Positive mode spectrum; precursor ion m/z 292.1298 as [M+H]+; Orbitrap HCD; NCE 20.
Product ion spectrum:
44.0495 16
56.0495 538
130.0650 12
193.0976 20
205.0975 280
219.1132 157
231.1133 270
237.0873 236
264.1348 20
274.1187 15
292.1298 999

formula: C14H17N3O4
smiles: c1(N2CC(CN)OC2=O)ccc(N2CCOCC2=O)cc1
